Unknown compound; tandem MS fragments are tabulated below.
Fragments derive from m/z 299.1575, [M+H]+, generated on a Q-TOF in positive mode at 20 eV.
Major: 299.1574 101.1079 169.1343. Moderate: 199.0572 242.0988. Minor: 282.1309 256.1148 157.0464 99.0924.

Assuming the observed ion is [M+H]+, M is 299.1575 - 1.0073 = 298.1502 Da.
Formula: C15H20F2N2O2, +3.2 ppm, RDBE 6 (one of 26 candidates at 10 ppm).
Peak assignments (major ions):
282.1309 C15H18F2NO2+, loss of ammonia (H3N)
256.1148 C13H16F2NO2+, loss of C2H5N
242.0988 C12H14F2NO2+, loss of C3H7N
199.0572 C10H9F2O2+, loss of C5H12N2
169.1343 C9H17N2O+, loss of C6H4F2O
101.1079 C5H13N2+, loss of C10H8F2O2
The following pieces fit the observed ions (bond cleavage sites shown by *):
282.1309 *CCN(CC(*)C)C(=O)CCCOc1ccc(F)cc1F
199.0572 *C(=O)CCCOc1ccc(F)cc1F
169.1343 *CCCC(=O)N1CCNC(C)C1
101.1079 *N1CCNC(C)C1
Candidate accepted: CC1CN(C(=O)CCCOc2ccc(F)cc2F)CCN1, C15H20F2N2O2.
